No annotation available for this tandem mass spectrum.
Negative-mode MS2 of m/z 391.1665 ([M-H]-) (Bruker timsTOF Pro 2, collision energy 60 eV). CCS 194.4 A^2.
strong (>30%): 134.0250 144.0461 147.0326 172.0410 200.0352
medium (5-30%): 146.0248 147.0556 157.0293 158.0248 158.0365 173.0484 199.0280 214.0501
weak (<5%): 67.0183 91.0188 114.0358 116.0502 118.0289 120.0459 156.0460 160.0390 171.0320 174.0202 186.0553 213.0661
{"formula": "C23H24N2O4", "smiles": "CN(C(=O)COc1cccc(NC(=O)c2ccco2)c1)C(C)(C)c1ccccc1"}
